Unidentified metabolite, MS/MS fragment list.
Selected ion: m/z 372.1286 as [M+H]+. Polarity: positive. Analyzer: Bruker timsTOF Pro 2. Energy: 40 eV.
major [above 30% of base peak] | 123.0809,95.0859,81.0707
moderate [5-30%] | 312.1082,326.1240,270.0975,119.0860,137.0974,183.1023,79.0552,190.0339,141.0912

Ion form [M+H]+; neutral M computed as 372.1286 - 1.0073 = 371.1213.
10 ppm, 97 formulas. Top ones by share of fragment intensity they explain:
C16H21NO9 -0.8 ppm, 100%
C12H17F4N5O4 -0.9 ppm, 100%
C11H18N9O4P -1.7 ppm, 100%
C10H22N5O8P +2.0 ppm, 100%
C17H22FNO5S +2.8 ppm, 100%
Fragment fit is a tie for C17H22FNO5S and C16H21NO9. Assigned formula C17H22FNO5S (+2.8 ppm, RDBE 7).
Going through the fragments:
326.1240 C16H21FNO3S+, loss of formic acid (or H2O + CO) (CH2O2)
312.1082 C15H19FNO3S+, loss of acetic acid (C2H4O2)
270.0975 C13H17FNO2S+, loss of C4H6O3
123.0809 C8H11O+, loss of C9H12FNO4S
119.0860 C9H11+, loss of C8H12FNO5S
95.0859 C7H11+, loss of C10H12FNO5S
81.0707 C6H9+, loss of C11H14FNO5S
Cleavage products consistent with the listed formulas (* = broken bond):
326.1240 *CC1(CC(=O)Nc2cc(S(C)(=O)=O)ccc2F)CCCCC1
312.1082 *C1(CC(=O)Nc2cc(S(C)(=O)=O)ccc2F)CCCCC1
81.0707 *C1(*)CCCCC1
Correct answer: CS(=O)(=O)c1ccc(F)c(NC(=O)CC2(CC(=O)O)CCCCC2)c1 with formula C17H22FNO5S
